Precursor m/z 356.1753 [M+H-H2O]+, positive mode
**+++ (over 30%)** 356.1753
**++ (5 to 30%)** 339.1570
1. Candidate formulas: C13H21F2N9O2 (-0.1 ppm), C13H29F2N5OS2 (+1.2 ppm), C23H23N3O2 (-1.2 ppm), C16H20FN9O (+3.0 ppm); 33 CHNOPSFCl formulas within 5 ppm
2. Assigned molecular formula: C23H23N3O2
3. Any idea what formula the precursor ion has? C23H22N3O+
4. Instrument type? Orbitrap ID-X
5. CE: NCE 20
